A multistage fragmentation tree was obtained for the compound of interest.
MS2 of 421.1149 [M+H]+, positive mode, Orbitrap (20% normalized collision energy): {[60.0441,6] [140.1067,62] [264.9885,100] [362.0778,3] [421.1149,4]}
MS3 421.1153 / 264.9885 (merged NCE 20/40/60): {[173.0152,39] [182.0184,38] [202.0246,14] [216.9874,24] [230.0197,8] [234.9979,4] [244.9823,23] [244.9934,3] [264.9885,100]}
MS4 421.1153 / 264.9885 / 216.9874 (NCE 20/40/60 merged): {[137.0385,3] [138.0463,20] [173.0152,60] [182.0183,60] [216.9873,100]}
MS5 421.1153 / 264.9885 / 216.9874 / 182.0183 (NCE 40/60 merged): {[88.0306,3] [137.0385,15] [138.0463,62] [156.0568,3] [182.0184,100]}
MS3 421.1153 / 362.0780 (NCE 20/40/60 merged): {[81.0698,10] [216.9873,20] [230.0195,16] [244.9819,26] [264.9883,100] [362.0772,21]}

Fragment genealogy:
C21H23ClFN2O2S+, minus C8H16N2O gives C13H7ClFOS+, minus CHFO gives C12H6ClS+, minus Cl gives C12H6S+
C21H23ClFN2O2S+, minus C2H5NO gives C19H18ClFNOS+
formula: C21H22ClFN2O2S
smiles: CC(=O)NC1CCC(NC(=O)c2c(F)cccc2Sc2ccc(Cl)cc2)CC1
